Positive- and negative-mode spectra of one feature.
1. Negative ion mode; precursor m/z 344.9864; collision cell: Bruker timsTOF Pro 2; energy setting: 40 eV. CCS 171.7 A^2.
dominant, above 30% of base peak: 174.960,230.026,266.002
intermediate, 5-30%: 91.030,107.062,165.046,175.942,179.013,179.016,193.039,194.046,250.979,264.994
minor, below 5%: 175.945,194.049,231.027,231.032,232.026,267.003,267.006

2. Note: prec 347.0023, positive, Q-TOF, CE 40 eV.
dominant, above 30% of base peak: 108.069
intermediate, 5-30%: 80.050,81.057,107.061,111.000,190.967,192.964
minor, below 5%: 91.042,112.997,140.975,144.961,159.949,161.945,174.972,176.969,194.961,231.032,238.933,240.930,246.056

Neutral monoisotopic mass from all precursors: 345.9937 from 344.9864 as [M-H]-, 345.9950 from 347.0023 as [M+H]+.
Question: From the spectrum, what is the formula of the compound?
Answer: C13H12Cl2N2O3S
Question: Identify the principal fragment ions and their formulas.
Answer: from the [M+H]+ precursor, 111.000 C6H4Cl+; 108.069 C6H8N2+; 107.061 C6H7N2+; 80.050 C5H6N+
Question: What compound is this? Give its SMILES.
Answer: COc1c(S(=O)(=O)Nc2cccc(C)n2)ccc(Cl)c1Cl
